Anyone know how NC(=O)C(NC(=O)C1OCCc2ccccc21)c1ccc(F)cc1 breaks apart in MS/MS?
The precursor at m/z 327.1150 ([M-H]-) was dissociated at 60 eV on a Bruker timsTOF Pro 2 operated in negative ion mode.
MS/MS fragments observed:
mzs = { 95.031, 103.055, 131.050, 75.025, 108.046, 134.024, 115.055, 77.040, 108.044, 93.034, 150.035, 130.045, 143.047 };
intensities = { 1000, 216, 168, 128, 83, 56, 36, 35, 32, 29, 25, 25, 21 };
annotation = ["C6H4F-", "C8H7-", "C9H7O-", "", "", "", "C9H7-", "C6H5-", "", "", "C11H4N-", "", "C5H7N2O3-"]
